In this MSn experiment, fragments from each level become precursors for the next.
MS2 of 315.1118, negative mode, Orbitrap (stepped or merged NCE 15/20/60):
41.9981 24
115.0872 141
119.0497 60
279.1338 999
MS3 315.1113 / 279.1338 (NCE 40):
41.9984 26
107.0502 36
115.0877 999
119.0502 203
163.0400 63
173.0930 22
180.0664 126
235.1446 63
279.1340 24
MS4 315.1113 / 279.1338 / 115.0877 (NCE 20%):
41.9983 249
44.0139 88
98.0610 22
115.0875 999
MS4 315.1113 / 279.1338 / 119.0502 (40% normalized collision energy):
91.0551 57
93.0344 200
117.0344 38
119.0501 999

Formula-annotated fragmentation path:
C14H20ClN2O4-, minus ClH gives C14H19N2O4-, minus C9H8O3 gives C5H11N2O-
C14H20ClN2O4-, minus ClH gives C14H19N2O4-, minus C6H12N2O3 gives C8H7O-
By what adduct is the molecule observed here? [M+Cl]-. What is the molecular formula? C14H20N2O4. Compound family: Organic acids and derivatives > Carboxylic acids and derivatives > Amino acids, peptides, and analogues. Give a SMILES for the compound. CC(C)C(N)C(=O)NC(Cc1ccc(O)cc1)C(=O)O. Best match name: Val-Tyr.
